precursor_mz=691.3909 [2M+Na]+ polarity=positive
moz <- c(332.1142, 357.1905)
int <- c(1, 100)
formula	C17H26N4O3
fragments	357.1905 C17H26N4NaO3+
instrument	Bruker timsTOF Pro 2
collision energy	60 eV
ccs	248.6
